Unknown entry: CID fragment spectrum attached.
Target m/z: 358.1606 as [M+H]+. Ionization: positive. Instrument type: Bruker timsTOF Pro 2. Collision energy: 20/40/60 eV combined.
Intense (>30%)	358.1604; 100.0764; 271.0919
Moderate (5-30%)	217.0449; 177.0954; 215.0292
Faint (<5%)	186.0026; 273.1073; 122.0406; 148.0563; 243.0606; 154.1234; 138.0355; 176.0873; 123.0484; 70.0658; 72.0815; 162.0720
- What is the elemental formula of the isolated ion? C16H25FN3O3S+
- Annotate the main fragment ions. 271.0919 C12H16FN2O2S+, 186.0026 C7H5FNO2S+, 100.0764 C5H10NO+
- Any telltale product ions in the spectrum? 100.0764 = methylene-morpholinium; 70.0658 = pyrrolinium (proline/pyrrolidine immonium)
- Best-fit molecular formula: C16H24FN3O3S
- What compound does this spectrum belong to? 3-fluoro-N-methyl-4-{3-[(morpholin-4-yl)methyl]pyrrolidin-1-yl}benzene-1-sulfonamide
- What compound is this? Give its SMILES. CNS(=O)(=O)c1ccc(N2CCC(CN3CCOCC3)C2)c(F)c1
